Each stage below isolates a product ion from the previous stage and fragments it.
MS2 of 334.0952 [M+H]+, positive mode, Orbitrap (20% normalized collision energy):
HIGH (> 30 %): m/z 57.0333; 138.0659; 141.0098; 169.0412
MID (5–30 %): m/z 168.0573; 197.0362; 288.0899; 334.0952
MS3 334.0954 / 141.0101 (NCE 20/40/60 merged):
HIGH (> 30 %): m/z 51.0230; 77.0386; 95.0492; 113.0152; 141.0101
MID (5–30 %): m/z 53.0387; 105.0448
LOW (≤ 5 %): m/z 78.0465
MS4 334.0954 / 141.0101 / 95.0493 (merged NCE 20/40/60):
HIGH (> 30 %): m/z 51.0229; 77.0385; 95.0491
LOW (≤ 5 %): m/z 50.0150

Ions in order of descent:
C16H17ClN3O3+, minus C9H11N3O2 gives C7H6ClO+
1. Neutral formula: C16H16ClN3O3
2. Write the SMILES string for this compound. c1(C(CC)(NC(=O)c2ccnc(C)n2)C(=O)O)ccc(Cl)cc1
